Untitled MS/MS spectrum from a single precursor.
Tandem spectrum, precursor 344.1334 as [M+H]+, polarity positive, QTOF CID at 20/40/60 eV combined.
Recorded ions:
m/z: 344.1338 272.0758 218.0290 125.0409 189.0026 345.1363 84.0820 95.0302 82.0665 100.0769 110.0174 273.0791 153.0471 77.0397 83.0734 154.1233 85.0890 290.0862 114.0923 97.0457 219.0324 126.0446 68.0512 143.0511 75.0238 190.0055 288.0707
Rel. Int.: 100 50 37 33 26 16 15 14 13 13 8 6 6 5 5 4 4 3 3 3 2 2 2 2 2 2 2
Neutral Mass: 343.1254
Precursor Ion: C16H23FNO4S+
Fragments: 272.0758 C12H15FNO3S+, 218.0290 C8H9FNO3S+, 189.0026 C7H6FO3S+
Diagnostic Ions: 84.0820 = tetrahydropyridinium (piperidine type)
Formula: C16H22FNO4S
Rdbe: 6
Groups: methoxy; sulfonamide; benzene ring; piperidine; aryl fluoride
Name: 4-(cyclopropylmethoxy)-1-(4-fluoro-3-methoxybenzenesulfonyl)piperidine
Smiles: N1(S(=O)(=O)c2ccc(F)c(OC)c2)CCC(OCC2CC2)CC1
